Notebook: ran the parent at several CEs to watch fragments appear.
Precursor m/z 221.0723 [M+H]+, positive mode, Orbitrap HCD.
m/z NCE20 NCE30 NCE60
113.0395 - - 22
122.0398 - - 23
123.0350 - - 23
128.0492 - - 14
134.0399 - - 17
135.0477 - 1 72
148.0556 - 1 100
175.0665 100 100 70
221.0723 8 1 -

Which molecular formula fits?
C11H9FN2O2
Structure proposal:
O=C(O)Cc1ccn(-c2ccc(F)cc2)n1
